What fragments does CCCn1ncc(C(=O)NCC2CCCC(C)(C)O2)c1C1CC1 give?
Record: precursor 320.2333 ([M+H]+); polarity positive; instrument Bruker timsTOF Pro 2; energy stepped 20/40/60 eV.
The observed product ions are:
5 to 30%: 80.050 [C5H6N+] / 135.056 [C7H7N2O+] / 320.234 [C18H30N3O2+] | over 30%: 107.061 [C6H7N2+] / 149.108 [C9H13N2+] / 177.103 [C10H13N2O+]
Collision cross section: 181.3
